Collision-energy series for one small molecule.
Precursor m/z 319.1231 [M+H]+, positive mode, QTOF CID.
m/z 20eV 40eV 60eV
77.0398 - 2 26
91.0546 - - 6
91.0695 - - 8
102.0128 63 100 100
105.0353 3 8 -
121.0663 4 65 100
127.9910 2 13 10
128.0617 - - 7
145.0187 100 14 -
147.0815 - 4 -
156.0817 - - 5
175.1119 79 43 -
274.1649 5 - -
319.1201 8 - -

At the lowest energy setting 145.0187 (C3H5N4OS+) is the base peak; at the highest, 102.0128 (C2H4N3S+) is.
{"fragments": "175.1119 C12H15O+; 145.0187 C3H5N4OS+; 127.9910 C3H2N3OS+; 121.0663 C8H9O+; 102.0128 C2H4N3S+; 77.0398 C6H5+", "formula": "C15H18N4O2S", "smiles": "COc1ccc(C2(NC(=O)Nc3nncs3)CCCC2)cc1"}
